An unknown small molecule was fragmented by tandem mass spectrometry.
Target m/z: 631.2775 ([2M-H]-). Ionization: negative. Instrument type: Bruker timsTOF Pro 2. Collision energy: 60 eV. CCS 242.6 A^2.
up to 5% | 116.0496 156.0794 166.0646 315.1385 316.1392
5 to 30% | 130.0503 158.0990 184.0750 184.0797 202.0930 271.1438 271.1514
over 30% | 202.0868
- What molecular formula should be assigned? C17H20N2O4
- Top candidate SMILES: O1CCN(C(=O)CCCc2c[nH]c3ccccc23)C(C(=O)O)C1
